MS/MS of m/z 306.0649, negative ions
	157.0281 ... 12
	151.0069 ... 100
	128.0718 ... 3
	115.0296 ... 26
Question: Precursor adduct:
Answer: [M-H]-
Question: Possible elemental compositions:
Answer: C14H14ClN3O3 (-0.6 ppm), C11H18Cl2F3NO (+1.4 ppm), C13H11F2N5S (+6.0 ppm), C9H16F3NO5S (+6.7 ppm), C14H14ClF4N (-9.5 ppm); 59 CHNOPSFCl formulas within 10 ppm
Question: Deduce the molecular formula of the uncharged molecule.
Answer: C14H14ClN3O3
Question: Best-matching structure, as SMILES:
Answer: O=C(O)CC1CCCN1C(=O)c1cnn2cccc(Cl)c12
Question: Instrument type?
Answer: Bruker timsTOF Pro 2
Question: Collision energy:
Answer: 40 eV
Question: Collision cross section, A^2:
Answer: 171.4
